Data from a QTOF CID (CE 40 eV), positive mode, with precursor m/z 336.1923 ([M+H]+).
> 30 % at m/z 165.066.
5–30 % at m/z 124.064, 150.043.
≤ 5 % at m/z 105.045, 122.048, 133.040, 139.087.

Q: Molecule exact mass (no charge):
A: 335.1845
Q: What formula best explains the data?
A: C17H25N3O4
Q: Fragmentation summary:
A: 165.066 C8H9N2O2+; 150.043 C7H6N2O2+; 139.087 C7H11N2O+; 133.040 C7H5N2O+; 124.064 C6H8N2O+
Q: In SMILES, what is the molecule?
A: COc1ccc(NC(=O)NC(C)C2CC(C(=O)O)C2(C)C)c(C)n1
